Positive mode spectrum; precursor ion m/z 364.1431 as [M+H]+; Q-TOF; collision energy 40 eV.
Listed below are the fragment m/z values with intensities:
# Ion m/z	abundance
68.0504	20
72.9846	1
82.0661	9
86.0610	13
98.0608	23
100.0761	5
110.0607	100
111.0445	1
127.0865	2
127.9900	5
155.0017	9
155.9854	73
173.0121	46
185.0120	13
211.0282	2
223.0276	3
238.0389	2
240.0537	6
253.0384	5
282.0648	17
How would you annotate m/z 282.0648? C12H13ClN3O3+. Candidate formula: C18H22ClN3O3. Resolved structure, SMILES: Cc1noc(C)c1CNC(=O)c1cnc(OC2CCCCC2)c(Cl)c1.
